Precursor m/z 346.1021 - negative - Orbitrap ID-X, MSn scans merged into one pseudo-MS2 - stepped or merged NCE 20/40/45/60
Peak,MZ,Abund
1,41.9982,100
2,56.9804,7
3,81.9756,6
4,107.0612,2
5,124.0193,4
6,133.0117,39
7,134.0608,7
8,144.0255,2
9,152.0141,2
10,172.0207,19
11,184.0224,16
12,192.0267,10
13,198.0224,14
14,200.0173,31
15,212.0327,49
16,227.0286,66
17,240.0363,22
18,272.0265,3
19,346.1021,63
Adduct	[M-H]-
Neutral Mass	347.1092
Formula	C20H17N3OS
Fragments	240.0363 C13H8N2OS-, 227.0286 C12H7N2OS-, 41.9982 CNO-
Smiles	Cc1cccc(NCc2nc3scc(-c4ccccc4)c3c(=O)[nH]2)c1
